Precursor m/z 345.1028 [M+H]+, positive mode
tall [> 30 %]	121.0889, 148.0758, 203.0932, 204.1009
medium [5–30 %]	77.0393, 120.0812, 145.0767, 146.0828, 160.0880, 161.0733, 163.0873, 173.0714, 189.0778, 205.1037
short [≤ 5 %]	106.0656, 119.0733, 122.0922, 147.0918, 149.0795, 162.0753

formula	C16H16N4O3S
smiles	CN(C)c1cccc(-c2nnc(NS(=O)(=O)c3ccccc3)o2)c1
instrument	Bruker timsTOF Pro 2
collision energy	40 eV
